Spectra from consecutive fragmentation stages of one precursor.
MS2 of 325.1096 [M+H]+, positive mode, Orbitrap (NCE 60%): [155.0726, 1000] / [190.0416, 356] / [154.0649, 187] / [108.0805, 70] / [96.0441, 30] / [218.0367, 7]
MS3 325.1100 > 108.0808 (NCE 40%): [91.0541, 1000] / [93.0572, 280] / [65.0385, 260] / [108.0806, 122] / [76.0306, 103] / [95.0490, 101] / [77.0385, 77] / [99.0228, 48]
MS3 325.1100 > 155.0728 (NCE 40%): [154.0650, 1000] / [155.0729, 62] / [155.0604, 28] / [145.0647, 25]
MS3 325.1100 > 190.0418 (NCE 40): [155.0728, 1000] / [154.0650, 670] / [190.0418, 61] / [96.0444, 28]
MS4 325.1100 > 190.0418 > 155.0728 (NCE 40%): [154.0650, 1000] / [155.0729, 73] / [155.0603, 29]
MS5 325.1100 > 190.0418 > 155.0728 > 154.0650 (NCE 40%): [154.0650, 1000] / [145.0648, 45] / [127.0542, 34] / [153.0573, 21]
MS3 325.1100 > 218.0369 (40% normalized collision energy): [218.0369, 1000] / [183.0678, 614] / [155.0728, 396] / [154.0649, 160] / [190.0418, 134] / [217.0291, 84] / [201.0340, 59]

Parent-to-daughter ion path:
C19H18ClN2O+ -(C12H8ClNO)-> C7H10N+
C19H18ClN2O+ -(C8H9ClNO)-> C11H9N+
C19H18ClN2O+ -(C8H9NO)-> C11H9ClN+ -(Cl)-> C11H9N+ -(H)-> C11H8N+
C19H18ClN2O+ -(C7H9N)-> C12H9ClNO+
1. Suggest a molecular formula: C19H17ClN2O
2. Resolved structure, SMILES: Cc1ccccc1NC(=O)Cc1cccn1-c1ccc(Cl)cc1
3. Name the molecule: 2-[1-(4-chlorophenyl)-1H-pyrrol-2-yl]-N-(2-methylphenyl)acetamide
